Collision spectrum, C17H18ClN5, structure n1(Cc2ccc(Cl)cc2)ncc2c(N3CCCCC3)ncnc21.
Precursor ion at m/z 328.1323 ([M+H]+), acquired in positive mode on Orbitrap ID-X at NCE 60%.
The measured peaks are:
high [>30%] | 125.0151
mid [5-30%] | 328.1326	292.1563	272.0703
low [<5%] | 69.0696	326.1170
